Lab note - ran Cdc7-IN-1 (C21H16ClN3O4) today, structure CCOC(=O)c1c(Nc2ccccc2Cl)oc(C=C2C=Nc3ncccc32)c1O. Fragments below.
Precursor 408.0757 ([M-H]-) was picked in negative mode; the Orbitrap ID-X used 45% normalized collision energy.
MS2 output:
m/e            Abundance %    ion
--------------------------------------------
65.9981        38
113.0240       45
175.9903       35             C9H3ClNO-
222.0320       100            C11H9ClNO2-
227.0819       43             C13H11N2O2-
270.0662       45             C17H8N3O-
298.0611       47
326.0558       47             C19H8N3O3-
